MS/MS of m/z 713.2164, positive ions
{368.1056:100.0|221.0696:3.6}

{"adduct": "[2M+Na]+", "formula": "C17H19N3O3S", "precursor_ion": "C34H38N6NaO6S2+", "instrument": "Bruker timsTOF Pro 2", "collision_energy": "40 eV", "ccs": "248.5"}
